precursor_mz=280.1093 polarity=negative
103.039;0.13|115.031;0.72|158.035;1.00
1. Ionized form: [M-H]-
2. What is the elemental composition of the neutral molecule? C16H15N3O2
3. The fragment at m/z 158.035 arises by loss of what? C8H10O
4. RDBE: 11
5. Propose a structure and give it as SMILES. c1(NC(=O)c2ccc(COC)cc2)cccc2cn[nH]c12
6. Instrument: Bruker timsTOF Pro 2
7. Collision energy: 60 eV
8. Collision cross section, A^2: 184.2
